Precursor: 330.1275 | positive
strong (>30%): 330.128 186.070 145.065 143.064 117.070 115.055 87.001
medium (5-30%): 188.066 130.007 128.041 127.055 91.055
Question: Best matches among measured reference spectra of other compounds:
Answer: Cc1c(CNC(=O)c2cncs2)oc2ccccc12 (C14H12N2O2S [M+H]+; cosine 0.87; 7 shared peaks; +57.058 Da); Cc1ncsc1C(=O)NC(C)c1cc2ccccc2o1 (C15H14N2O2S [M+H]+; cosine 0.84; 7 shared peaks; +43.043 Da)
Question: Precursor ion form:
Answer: [M+H]+
Question: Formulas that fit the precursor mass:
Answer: C17H19N3O2S (+1.3 ppm), C14H23N3O2S2 (-8.9 ppm), C13H15N9S (+9.5 ppm); 53 CHNOPSFCl formulas within 10 ppm
Question: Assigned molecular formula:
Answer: C17H19N3O2S
Question: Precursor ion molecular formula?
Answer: C17H20N3O2S+
Question: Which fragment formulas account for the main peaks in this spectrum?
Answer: 186.070 C7H12N3OS+, 145.065 C10H9O+, 143.064 C6H11N2S+, 117.070 C9H9+, 87.001 C2H3N2S+
Question: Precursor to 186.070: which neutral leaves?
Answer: C10H8O
Question: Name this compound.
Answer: N-[1-(1-benzofuran-2-yl)ethyl]-4-tert-butyl-1,2,3-thiadiazole-5-carboxamide
Question: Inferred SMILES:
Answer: CC(NC(=O)c1snnc1C(C)(C)C)c1cc2ccccc2o1
Question: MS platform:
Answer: Bruker timsTOF Pro 2
Question: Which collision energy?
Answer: 20/40/60 eV combined
Question: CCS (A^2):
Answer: 179.9
